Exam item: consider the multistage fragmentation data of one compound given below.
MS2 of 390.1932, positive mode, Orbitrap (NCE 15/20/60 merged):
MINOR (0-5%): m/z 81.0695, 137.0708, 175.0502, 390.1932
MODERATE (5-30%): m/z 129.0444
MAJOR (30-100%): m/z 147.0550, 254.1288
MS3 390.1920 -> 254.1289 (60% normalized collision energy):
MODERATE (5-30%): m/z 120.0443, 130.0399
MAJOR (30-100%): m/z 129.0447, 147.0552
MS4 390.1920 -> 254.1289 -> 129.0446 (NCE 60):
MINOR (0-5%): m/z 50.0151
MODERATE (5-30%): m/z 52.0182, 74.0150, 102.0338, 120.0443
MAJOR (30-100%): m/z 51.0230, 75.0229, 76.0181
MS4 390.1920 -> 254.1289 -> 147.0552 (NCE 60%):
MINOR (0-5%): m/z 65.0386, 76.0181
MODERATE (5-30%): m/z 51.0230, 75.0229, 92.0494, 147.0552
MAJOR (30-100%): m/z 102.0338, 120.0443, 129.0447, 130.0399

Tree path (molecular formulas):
C22H24N5O2+ -(C7H8N2O)-> C15H16N3O+ -(C7H11NO)-> C8H5N2+
C22H24N5O2+ -(C7H8N2O)-> C15H16N3O+ -(C7H9N)-> C8H7N2O+
- Selected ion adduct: [M+H]+
- Which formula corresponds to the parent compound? C22H23N5O2
- Output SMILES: O=C(c1cnc2ccccc2n1)N1CCC(COc2ccc(C3CC3)nn2)CC1
